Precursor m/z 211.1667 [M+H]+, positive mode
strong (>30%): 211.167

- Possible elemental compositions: C11H21F3 (-0.5 ppm), C9H18N6 (+0.6 ppm), C6H19FN6O (-4.8 ppm)
- Give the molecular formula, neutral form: C9H18N6
- Which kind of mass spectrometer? Orbitrap ID-X
- Energy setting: 20% (normalized)
